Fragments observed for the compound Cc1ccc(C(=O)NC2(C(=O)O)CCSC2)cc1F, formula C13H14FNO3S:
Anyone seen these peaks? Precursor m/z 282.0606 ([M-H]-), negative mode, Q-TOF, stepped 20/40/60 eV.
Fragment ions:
<pre>
89.0391 78
109.0454 210
151.0563 168
177.0589 31
192.0833 1000
282.0603 53
</pre>
